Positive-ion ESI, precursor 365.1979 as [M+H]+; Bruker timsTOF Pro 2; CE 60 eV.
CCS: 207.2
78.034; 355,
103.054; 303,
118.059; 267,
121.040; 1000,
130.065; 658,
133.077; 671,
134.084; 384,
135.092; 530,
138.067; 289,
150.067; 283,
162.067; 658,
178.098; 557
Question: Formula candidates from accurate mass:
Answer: C9H27F2N8O3P (-1.5 ppm), C21H24N4O2 (+1.9 ppm), C18H25F5N2 (-8.7 ppm), C21H29FO2S (+9.3 ppm), C9H21F5N10 (+9.7 ppm); 50 CHNOPSFCl formulas within 10 ppm
Question: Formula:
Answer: C21H24N4O2
Question: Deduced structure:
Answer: CC1CN(c2ccc(C(=O)NC(C)c3ccc(C#N)cc3)cn2)CC(C)O1
Question: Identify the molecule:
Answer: N-[1-(4-cyanophenyl)ethyl]-6-(2,6-dimethylmorpholin-4-yl)pyridine-3-carboxamide
